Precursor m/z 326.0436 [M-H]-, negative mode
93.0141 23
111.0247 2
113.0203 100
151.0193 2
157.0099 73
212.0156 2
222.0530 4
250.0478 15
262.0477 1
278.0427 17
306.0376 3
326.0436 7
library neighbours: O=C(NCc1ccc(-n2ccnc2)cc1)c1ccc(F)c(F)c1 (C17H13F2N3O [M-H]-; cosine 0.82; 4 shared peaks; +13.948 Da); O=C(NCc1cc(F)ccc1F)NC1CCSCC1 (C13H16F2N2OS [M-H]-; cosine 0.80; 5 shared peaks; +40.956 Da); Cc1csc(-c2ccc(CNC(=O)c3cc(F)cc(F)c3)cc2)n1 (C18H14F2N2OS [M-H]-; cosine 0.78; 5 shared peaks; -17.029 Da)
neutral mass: 327.0519
formula: C15H9F4NO3
fragments: 278.0427 C14H7F3NO2-, 113.0203 C6H3F2-, 93.0141 C6H2F-
smiles: O=C(COC(=O)c1ccc(F)cc1F)Nc1cc(F)cc(F)c1
instrument: Orbitrap ID-X
collision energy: NCE 20/30/60 merged
